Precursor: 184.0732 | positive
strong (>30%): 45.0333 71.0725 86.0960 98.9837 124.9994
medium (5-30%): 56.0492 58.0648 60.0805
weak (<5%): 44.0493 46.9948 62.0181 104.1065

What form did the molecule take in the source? [M]+
Formula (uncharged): C5H15NO4P+
So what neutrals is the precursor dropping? C3H9N (trimethylamine) to 124.9994, H3O4P (phosphoric acid) to 86.0960
Fingerprint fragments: 104.1065 = choline, 60.0805 = protonated trimethylamine, 58.0648 = dimethyliminium
Which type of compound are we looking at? Organonitrogen compounds
Which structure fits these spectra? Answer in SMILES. C[N+](C)(C)CCOP(=O)(O)O
Can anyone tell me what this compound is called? phosphocholine
Which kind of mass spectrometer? Orbitrap ID-X
CE: NCE 60%
